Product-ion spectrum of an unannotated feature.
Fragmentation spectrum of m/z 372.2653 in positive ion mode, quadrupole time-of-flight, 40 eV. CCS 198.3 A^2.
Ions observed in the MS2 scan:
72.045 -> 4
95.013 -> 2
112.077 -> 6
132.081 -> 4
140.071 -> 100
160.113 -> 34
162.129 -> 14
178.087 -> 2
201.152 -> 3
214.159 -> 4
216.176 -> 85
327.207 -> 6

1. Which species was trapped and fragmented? [M+H]+
2. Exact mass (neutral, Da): 371.2573
3. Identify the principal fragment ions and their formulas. 327.207 C20H27N2O2+, 216.176 C15H22N+, 162.129 C11H16N+, 160.113 C11H14N+, 140.071 C7H10NO2+, 132.081 C9H10N+, 112.077 C6H10NO+, 72.045 C3H6NO+
4. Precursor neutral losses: C2H7N (dimethylamine or ethylamine) to 327.207
5. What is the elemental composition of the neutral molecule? C22H33N3O2
6. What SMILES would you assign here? CN(C)C(=O)C1CC1C(=O)NC1CCN(c2ccc(C(C)(C)C)cc2)CC1
